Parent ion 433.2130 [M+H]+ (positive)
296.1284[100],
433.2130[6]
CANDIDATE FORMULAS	C13H27F3N8O5 (+0.2 ppm), C21H31F3N2O2S (-0.3 ppm), C22H35F2O2PS (-1.4 ppm), C26H28N2O4 (+1.9 ppm), C19H36F3O3PS (-4.1 ppm); 67 CHNOPSFCl formulas within 5 ppm
FORMULA	C26H28N2O4
FRAGMENTS	296.1284 C18H18NO3+
GROUPS	amide; benzene ring
SMILES	CCOc1ccccc1NC(=O)c1ccc(OCC(=O)Nc2ccccc2C(C)C)cc1
INSTRUMENT	Orbitrap ID-X
COLLISION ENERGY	NCE 15%
